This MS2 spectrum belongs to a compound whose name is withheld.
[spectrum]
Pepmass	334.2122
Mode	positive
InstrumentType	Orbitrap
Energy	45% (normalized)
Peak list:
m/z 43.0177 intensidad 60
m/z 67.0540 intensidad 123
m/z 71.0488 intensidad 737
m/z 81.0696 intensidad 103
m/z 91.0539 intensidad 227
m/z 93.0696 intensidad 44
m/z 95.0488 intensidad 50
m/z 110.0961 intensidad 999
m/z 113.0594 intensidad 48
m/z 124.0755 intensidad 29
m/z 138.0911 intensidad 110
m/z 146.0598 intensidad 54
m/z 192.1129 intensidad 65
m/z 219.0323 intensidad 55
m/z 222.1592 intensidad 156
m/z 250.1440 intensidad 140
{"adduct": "[M+H]+", "neutral_mass": "333.2052", "precursor_ion": "C18H28N3O3+", "fragments": "222.1592 C12H20N3O+; 192.1129 C10H14N3O+; 138.0911 C8H12NO+; 110.0961 C7H12N+; 91.0539 C7H7+; 81.0696 C6H9+; 71.0488 C4H7O+; 67.0540 C5H7+", "formula": "C18H27N3O3", "rdbe": "7", "groups": "carboxylic acid; tertiary amine; pyrrolidine", "smiles": "CC(C)c1noc(C23CCCC2CN(CC2(CC(=O)O)CC2)C3)n1"}
